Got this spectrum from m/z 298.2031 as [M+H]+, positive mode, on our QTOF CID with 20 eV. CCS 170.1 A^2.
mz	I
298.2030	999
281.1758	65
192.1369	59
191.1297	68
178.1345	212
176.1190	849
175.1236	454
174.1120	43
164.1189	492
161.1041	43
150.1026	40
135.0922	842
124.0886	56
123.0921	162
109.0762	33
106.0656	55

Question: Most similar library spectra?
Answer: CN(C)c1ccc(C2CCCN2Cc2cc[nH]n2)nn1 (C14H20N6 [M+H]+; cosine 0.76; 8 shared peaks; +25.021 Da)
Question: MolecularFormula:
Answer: C17H23N5
Question: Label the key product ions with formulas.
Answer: 178.1345 C10H16N3+, 176.1190 C10H14N3+, 175.1236 C11H15N2+, 164.1189 C9H14N3+, 135.0922 C8H11N2+
Question: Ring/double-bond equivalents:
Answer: 9
Question: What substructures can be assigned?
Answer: tertiary amine, pyridine, pyrrolidine
Question: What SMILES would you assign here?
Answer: Cc1cccnc1CN1CCCC1c1ccc(N(C)C)nn1
